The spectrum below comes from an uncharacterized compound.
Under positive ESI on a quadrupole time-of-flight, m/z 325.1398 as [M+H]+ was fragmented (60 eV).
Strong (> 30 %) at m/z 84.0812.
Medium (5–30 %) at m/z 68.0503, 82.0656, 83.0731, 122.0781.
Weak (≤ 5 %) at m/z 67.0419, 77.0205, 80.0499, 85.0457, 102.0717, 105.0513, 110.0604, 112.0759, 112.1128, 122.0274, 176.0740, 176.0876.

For [M+H]+ the neutral molecule weighs 325.1398 - 1.0073 = 324.1325.
49 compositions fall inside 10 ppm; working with C13H22F2N2O3S (+1.9 ppm; RDBE 3).
Peak-by-peak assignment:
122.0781 C5H10F2N+, loss of C8H13NO3S
122.0274 C3H8NO2S+, loss of C10H15F2NO
112.1128 C7H14N+, loss of C6H9F2NO3S
110.0604 C6H8NO+, loss of C7H15F2NO2S
102.0717 C5H9FN+, loss of C8H14FNO3S
84.0812 C5H10N+, loss of C8H13F2NO3S; tetrahydropyridinium (piperidine type)
83.0731 C5H9N+, loss of C8H14F2NO3S
82.0656 C5H8N+, loss of C8H15F2NO3S
68.0503 C4H6N+, loss of C9H17F2NO3S
Suggested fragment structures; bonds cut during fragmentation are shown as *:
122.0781 *N1CC(CC(F)F)C1
110.0604 *C(=O)C1CCCN(*)C1
84.0812 *C1CCCN(*)C1
83.0731 *C1CCCN(*)C1
Best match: 3-[3-(2,2-difluoroethyl)azetidine-1-carbonyl]-1-(ethanesulfonyl)piperidine (C13H22F2N2O3S), SMILES O=C(C1CCCN(S(=O)(=O)CC)C1)N1CC(CC(F)F)C1
